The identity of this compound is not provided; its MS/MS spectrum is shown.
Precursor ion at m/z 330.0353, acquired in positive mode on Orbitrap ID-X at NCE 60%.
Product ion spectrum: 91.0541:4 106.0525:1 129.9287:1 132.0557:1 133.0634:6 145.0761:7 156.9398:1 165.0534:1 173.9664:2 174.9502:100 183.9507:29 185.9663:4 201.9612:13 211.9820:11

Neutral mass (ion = [M+H]+): 330.0353 - 1.0073 = 329.0280 Da.
Elemental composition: C14H12BrN5, +1.3 ppm, RDBE 11.
With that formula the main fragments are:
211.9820 C7H7BrN3+, loss of C7H6N2
185.9663 C5H5BrN3+, loss of C9H8N2
183.9507 C5H3BrN3+, loss of C9H10N2
145.0761 C9H9N2+, loss of C5H4BrN3
133.0634 C7H7N3+, loss of C7H6BrN2
These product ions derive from Brc1cnc(N2CC(n3cnc4ccccc43)C2)nc1, molecular formula C14H12BrN5.
